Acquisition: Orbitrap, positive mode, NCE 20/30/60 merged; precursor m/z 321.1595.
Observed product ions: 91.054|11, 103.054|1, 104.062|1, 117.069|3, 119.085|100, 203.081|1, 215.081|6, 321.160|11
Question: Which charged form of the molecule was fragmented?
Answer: [M+H]+
Question: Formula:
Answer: C20H20N2O2
Question: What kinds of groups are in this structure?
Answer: methoxy; benzene ring
Question: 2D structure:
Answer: COc1cccc(-c2ccc(=O)n(Cc3cc(C)ccc3C)n2)c1
